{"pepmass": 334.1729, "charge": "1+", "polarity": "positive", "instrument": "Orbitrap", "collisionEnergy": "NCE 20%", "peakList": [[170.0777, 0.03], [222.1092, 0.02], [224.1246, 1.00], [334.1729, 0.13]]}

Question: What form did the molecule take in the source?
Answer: [M+H]+
Question: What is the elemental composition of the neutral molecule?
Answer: C18H21F2N3O
Question: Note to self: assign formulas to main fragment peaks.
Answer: 224.1246 C13H16F2N+, 170.0777 C9H10F2N+
Question: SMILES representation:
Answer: Cc1cnc(OCC2CCCN(Cc3cc(F)cc(F)c3)C2)nc1
